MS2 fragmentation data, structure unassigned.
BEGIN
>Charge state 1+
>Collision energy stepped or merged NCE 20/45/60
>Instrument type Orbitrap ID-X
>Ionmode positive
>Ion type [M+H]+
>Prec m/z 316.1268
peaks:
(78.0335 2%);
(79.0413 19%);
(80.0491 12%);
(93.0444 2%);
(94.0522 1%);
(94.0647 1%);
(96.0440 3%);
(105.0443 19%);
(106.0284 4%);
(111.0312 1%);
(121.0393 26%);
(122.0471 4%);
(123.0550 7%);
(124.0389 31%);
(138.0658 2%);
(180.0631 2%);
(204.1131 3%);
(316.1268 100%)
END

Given [M+H]+, one obtains M = 316.1268 - 1.0073 = 315.1195 Da.
5 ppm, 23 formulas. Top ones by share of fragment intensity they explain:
C14H16F3N3O2 +0.2 ppm, 98%
C9H14FN9O3 -2.7 ppm, 100%
C10H18N7O3P -4.3 ppm, 98%
Coverage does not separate C14H16F3N3O2 from C9H14FN9O3; the formula is C14H16F3N3O2 (+0.2 ppm, RDBE 7).
Assign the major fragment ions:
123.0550 C6H7N2O+, loss of C8H10F3NO
121.0393 C6H5N2O+, loss of C8H12F3NO
105.0443 C6H5N2+, loss of C8H12F3NO2
80.0491 C5H6N+, loss of C9H11F3N2O2
79.0413 C5H5N+, loss of C9H12F3N2O2
Substructure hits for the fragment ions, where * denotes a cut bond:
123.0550 *N(*)C(=O)c1ccncc1
121.0393 *N(*)C(=O)c1ccncc1
80.0491 *c1ccncc1
79.0413 *c1ccncc1
ID: c1(C(=O)N2N=C(CC(C)C)CC2(O)C(F)(F)F)ccncc1  FORMULA: C14H16F3N3O2
